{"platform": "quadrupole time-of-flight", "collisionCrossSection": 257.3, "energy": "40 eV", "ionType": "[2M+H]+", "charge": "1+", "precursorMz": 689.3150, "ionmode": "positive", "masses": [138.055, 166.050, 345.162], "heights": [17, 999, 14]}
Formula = C19H21FN2O3
Fragments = 166.050 C8H8NO3+
Smiles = Cc1cc(O)cc(=O)n1CC(=O)NCC1(Cc2ccc(F)cc2)CC1
